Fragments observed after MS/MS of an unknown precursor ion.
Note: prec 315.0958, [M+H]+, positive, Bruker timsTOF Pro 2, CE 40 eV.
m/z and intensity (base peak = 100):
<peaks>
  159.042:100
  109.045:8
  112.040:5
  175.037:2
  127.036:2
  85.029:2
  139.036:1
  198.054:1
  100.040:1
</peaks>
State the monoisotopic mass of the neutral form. 314.0878. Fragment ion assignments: 159.042 C8H6F3+; 112.040 C5H6NO2+; 109.045 C7H6F+. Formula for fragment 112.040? C5H6NO2+. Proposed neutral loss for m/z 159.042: C6H8N2O3. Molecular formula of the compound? C14H13F3N2O3. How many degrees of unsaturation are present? 8. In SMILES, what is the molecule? Cc1cc(OCC(=O)NCc2ccc(C(F)(F)F)cc2)no1.
